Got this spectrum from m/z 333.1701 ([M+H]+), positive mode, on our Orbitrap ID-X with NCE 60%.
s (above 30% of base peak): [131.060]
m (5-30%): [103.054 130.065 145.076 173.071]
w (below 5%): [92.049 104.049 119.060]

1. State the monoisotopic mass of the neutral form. 332.1637
2. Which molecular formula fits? C20H20N4O
3. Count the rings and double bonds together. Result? 13
4. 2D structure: O=C(CCc1[nH]nc2ccccc12)N(C)C(C)c1cccc(C#N)c1
